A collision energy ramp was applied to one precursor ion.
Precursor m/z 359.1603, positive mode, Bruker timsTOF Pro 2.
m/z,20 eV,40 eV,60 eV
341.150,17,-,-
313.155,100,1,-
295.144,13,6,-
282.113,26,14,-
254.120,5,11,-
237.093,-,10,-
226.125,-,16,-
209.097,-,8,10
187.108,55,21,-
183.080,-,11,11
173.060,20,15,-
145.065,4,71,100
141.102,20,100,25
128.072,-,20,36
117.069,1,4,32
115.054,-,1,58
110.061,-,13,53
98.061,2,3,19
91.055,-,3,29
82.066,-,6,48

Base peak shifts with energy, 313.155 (C18H21N2O3+) first, then 145.065 (C10H9O+) at the top of the ramp.
How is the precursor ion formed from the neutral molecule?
[M+H]+
Give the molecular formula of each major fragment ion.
341.150 C19H21N2O4+, 313.155 C18H21N2O3+, 295.144 C18H19N2O2+, 282.113 C17H16NO3+, 254.120 C16H16NO2+, 226.125 C15H16NO+, 187.108 C8H15N2O3+, 173.060 C11H9O2+
Based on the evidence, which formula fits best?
C19H22N2O5
Give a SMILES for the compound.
CNC(=O)C1CCC(C(=O)O)N(C(=O)Cc2coc3ccc(C)cc23)C1
Identified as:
(2S,5S)-1-[2-(5-methyl-1-benzofuran-3-yl)acetyl]-5-(methylcarbamoyl)piperidine-2-carboxylic acid
